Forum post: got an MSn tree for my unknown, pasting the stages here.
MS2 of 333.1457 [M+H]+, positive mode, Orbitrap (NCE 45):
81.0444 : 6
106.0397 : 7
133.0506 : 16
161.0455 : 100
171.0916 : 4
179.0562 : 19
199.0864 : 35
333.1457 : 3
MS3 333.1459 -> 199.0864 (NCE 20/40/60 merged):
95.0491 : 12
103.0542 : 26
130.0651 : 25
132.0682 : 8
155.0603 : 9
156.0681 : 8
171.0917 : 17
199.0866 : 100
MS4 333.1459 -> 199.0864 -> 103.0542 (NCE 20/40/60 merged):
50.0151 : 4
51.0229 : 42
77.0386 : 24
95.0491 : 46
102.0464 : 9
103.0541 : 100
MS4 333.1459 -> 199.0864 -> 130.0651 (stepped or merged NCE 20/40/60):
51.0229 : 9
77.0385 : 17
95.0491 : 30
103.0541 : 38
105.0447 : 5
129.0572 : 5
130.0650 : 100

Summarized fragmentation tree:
C18H17N6O+ -(C6H6N4)-> C12H11N2O+
Q: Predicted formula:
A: C18H16N6O
Q: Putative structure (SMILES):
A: n1(-c2ccc(C(=O)Nc3cn4cccnc4n3)cc2)nc(C)cc1C
